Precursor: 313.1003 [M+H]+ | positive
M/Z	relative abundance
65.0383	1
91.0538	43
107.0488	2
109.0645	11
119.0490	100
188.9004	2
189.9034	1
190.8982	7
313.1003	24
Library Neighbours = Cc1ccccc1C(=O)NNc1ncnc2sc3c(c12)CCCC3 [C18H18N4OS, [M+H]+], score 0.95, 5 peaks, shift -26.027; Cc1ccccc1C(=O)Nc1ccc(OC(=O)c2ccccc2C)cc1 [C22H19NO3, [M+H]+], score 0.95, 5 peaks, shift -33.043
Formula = C17H16N2O2S
Fragments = 119.0490 C8H7O+; 91.0538 C7H7+
Smiles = CCOc1ccc2nc(NC(=O)c3ccccc3C)sc2c1
Name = N-(6-ethoxy-1,3-benzothiazol-2-yl)-2-methylbenzamide
Instrument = Orbitrap ID-X
Collision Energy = stepped or merged NCE 20/30/60
